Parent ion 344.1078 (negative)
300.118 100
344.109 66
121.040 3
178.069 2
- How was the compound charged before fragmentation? [M-H]-
- Formulas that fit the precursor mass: C17H19N3O3S (+1.1 ppm), C9H24ClN7OS2 (-6.2 ppm), C10H19F3N5O3P (-7.8 ppm), C13H21ClN5O2P (+8.5 ppm); 72 CHNOPSFCl formulas within 10 ppm
- Elemental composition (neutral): C17H19N3O3S
- Which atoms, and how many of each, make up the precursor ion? C17H18N3O3S-
- Peak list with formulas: 300.118 C16H18N3OS-
- Propose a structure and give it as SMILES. O=C(O)c1ccc(C(=O)NCCCc2nc3c(s2)CCCC3)nc1
- Instrument: Bruker timsTOF Pro 2
- Collision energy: 20 eV
- CCS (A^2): 180.3
